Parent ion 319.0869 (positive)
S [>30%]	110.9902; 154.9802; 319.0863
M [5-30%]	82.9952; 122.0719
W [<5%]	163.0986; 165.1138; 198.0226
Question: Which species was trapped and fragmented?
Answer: [M+H]+
Question: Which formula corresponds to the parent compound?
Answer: C14H14N4O3S
Question: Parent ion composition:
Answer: C14H15N4O3S+
Question: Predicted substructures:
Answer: carboxylic acid, amide, piperazine, thiophene, pyrimidine
Question: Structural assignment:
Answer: O=C(O)c1ccc(C(=O)N2CCN(c3ncccn3)CC2)s1
Question: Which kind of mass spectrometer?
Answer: Bruker timsTOF Pro 2
Question: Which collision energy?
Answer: stepped 20/40/60 eV
Question: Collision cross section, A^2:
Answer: 168.5
